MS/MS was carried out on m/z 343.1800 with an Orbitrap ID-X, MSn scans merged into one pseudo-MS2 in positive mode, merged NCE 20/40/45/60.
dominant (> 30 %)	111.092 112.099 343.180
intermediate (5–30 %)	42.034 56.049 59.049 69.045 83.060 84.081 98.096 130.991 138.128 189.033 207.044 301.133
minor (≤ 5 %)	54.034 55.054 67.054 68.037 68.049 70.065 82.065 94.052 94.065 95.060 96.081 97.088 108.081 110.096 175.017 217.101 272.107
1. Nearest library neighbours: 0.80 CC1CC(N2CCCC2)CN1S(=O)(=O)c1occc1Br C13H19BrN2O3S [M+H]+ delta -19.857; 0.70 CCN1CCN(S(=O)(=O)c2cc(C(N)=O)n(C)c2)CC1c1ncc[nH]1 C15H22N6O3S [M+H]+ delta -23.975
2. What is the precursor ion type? [M+H]+
3. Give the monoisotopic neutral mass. 342.1726
4. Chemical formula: C15H26N4O3S
5. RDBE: 5
6. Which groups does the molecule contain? methoxy; tertiary amine; sulfonamide; pyrrolidine; pyrazole
7. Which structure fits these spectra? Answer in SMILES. COCCn1cc(S(=O)(=O)N2CC(N3CCCC3)CC2C)cn1
